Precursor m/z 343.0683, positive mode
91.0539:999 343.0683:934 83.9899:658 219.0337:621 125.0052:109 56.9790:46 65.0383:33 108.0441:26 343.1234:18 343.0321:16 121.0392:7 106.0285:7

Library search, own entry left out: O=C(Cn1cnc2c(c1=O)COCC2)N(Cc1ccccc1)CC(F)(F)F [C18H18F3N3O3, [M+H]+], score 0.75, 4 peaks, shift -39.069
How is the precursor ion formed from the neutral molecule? [M+H]+
Monoisotopic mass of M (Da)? 342.0609
What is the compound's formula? C16H14N4OS2
The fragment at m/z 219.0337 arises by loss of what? C7H8S
Any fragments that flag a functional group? 91.0539 = benzyl/tropylium
Give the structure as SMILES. c12nnc(CSCc3ccccc3)n1nc(-c1ccoc1C)s2
Instrument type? Orbitrap ID-X
Energy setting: NCE 20/30/60 merged
